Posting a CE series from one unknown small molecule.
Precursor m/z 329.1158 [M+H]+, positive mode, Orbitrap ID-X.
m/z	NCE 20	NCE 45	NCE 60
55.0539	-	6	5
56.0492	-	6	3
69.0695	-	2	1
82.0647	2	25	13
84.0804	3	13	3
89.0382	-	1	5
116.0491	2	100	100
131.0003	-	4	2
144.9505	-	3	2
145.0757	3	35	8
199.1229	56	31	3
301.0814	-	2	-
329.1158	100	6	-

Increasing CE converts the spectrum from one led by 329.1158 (C17H18ClN4O+) to one led by 116.0491 (C8H6N+).
Identify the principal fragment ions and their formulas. 199.1229 C13H15N2+, 145.0757 C9H9N2+, 116.0491 C8H6N+, 84.0804 C5H10N+, 82.0647 C5H8N+
Write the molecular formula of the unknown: C17H17ClN4O
Enter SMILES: N#Cc1cccc(CN2CCC(Oc3ncc(Cl)cn3)CC2)c1
